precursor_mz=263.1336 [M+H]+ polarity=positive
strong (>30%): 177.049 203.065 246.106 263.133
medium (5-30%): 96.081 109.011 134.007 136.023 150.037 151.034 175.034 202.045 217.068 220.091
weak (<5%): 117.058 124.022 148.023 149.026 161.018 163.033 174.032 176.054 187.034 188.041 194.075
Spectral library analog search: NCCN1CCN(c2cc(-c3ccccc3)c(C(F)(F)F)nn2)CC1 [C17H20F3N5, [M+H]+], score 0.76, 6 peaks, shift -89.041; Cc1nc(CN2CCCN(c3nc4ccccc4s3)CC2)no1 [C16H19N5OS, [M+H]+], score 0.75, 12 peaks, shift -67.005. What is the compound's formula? C13H18N4S. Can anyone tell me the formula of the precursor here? C13H19N4S+. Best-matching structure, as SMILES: NCCN1CCN(c2nc3ccccc3s2)CC1. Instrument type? Bruker timsTOF Pro 2. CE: stepped 20/40/60 eV.
